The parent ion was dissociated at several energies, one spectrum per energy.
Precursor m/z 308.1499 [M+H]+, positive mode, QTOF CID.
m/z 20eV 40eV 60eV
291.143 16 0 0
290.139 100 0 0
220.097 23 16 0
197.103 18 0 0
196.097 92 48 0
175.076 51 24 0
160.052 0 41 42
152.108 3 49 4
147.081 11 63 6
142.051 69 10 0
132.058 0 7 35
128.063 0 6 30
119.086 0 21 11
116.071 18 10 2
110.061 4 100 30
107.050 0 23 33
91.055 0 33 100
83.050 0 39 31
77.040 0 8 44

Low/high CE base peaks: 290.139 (C16H20NO4+) / 91.055 (C7H7+).
formula: C16H21NO5
smiles: CC1(C(=O)O)CN(C(=O)C(Oc2ccccc2)C(C)(C)O)C1
